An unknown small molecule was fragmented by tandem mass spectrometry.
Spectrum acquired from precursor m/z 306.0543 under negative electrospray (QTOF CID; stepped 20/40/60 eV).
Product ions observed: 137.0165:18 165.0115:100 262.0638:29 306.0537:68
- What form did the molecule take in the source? [M-H]-
- What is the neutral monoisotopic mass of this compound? 307.0611
- Precursor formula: C15H13ClNO4-
- Exercise: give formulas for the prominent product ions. 262.0638 C14H13ClNO2-; 165.0115 C9H6ClO-; 137.0165 C8H6Cl-
- Can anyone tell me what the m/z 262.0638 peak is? C14H13ClNO2-
- Identify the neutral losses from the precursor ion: CO2 (carbon dioxide) to 262.0638
- Based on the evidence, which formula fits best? C15H14ClNO4
- Number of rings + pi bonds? 9
- Groups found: carboxylic acid, amide, benzene ring, pyrrolidine, furan, aryl chloride
- Annotated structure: Cc1c(C(=O)N2CCC(C(=O)O)C2)oc2c(Cl)cccc12
